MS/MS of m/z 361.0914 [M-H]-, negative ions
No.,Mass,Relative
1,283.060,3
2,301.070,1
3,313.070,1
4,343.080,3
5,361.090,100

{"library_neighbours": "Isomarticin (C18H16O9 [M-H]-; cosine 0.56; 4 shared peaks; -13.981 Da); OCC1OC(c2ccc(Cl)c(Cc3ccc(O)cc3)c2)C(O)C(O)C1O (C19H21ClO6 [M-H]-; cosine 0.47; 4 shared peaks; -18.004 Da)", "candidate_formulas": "C12H14ClF3N8 (+1.3 ppm), C12H25ClFN2O3PS (-2.6 ppm), C18H18O8 (-4.1 ppm); 64 CHNOPSFCl formulas within 5 ppm", "formula": "C18H18O8", "neutral_losses": "H2O (water) to 343.080", "class": "1-benzopyrans", "np_class": "Polyketides > Xanthones", "name": "Secosterigmatocystin", "smiles": "COc1cc(O)c(C(CO)C(O)CO)c2oc3cccc(O)c3c(=O)c12", "reported_from": "Bipolaris sorokiniana, Aspergillus nidulans", "instrument": "Orbitrap ID-X", "collision_energy": "20% (normalized)"}
